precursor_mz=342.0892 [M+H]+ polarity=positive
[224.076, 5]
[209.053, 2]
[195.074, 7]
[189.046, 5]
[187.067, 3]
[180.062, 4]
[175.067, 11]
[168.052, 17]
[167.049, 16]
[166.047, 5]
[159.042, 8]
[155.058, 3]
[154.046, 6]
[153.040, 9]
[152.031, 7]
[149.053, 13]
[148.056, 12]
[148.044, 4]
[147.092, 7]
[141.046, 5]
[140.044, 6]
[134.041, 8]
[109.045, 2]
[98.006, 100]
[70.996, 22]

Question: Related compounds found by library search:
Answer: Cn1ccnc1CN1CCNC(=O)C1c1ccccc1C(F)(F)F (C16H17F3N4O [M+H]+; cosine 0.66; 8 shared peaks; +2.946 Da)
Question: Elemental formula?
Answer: C15H14F3N3OS
Question: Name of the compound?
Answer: 4-[(1,3-thiazol-4-yl)methyl]-3-[2-(trifluoromethyl)phenyl]piperazin-2-one
Question: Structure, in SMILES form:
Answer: O=C1NCCN(Cc2cscn2)C1c1ccccc1C(F)(F)F
Question: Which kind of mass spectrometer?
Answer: Bruker timsTOF Pro 2
Question: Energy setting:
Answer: 60 eV
Question: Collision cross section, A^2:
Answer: 168.1
